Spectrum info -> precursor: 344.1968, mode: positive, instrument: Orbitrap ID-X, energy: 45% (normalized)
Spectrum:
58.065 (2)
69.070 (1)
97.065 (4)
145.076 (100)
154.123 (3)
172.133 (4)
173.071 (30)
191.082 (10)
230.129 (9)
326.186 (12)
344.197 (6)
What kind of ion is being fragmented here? [M+H]+
Empirical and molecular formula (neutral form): C19H25N3O3
Identify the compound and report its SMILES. Cc1cccn2cc(CC(=O)N3CC(C)OC4(CCOCC4)C3)nc12
